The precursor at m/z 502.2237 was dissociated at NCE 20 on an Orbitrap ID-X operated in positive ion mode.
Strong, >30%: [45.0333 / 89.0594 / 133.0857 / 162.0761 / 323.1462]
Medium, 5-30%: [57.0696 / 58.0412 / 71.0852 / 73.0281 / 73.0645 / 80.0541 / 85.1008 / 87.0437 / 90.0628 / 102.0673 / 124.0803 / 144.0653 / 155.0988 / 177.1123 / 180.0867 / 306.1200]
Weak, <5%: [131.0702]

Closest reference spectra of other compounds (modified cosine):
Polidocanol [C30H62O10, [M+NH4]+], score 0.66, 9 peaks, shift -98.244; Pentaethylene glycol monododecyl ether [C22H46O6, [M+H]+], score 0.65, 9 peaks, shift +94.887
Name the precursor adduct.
[M+H]+
Uncharged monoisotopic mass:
501.2170
Formulas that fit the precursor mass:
C18H35N3O13 (-1.1 ppm), C21H33FN5O6P (+2.3 ppm), C25H37F2NO3S2 (-3.7 ppm), C20H37F2N3O5S2 (+4.3 ppm), C23H40Cl2F2NO2P (+4.5 ppm); 118 CHNOPSFCl formulas within 5 ppm
Determine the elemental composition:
C18H35N3O13
Fragmentation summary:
162.0761 C6H12NO4+; 133.0857 C6H13O3+; 89.0594 C4H9O2+
Loss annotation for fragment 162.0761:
C12H24N2O9
Which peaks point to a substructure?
57.0696 = butyl cation
Predicted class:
Carbohydrates and carbohydrate conjugates
What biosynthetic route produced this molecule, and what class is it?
Carbohydrates / Polyols
Structure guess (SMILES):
NC1C(OC2C(CO)OC(OC3C(CO)OC(O)C(N)C3O)C(N)C2O)OC(CO)C(O)C1O
What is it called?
D-Glucosaminide
Name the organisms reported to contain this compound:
Mycosphaerella pinodes
